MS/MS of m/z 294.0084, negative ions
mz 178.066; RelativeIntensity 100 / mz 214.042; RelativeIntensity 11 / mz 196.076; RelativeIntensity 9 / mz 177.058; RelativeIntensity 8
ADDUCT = [M-H]-
FORMULA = C14H11Cl2NO2
FRAGMENTS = 214.042 C13H9ClN-, 196.076 C13H10NO-, 178.066 C13H8N-
INSTRUMENT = Orbitrap ID-X
COLLISION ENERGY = NCE 60%
